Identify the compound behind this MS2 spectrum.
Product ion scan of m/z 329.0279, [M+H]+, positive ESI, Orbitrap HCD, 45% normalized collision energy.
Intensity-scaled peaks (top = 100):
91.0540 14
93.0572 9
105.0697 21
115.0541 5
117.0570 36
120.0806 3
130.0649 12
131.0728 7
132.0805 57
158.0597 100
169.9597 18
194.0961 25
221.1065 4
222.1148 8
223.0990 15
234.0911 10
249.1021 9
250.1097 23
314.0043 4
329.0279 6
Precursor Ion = C16H14BrN2O+
Diagnostic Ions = 91.0540 = benzyl/tropylium
Formula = C16H13BrN2O
Groups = lactam, benzene ring, aryl bromide
Smiles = Cc1ccc(C2C=NN(c3ccc(Br)cc3)C2=O)cc1
